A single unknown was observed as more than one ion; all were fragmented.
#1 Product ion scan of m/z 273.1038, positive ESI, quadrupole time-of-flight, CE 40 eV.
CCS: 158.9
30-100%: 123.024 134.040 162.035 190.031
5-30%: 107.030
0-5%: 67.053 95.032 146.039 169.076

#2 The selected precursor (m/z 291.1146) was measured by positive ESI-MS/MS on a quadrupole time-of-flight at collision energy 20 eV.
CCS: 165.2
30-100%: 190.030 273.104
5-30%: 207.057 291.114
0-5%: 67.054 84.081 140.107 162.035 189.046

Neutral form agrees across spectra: 290.1071 from 273.1038 as [M+H-H2O]+, 290.1073 from 291.1146 as [M+H]+.
Question: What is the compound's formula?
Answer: C15H15FN2O3
Question: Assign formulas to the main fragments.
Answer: from the [M+H-H2O]+ precursor, 190.031 C10H5FNO2+, 162.035 C9H5FNO+, 134.040 C8H5FN+
Question: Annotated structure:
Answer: O=C(NC1CCCC1O)c1ncoc1-c1ccc(F)cc1
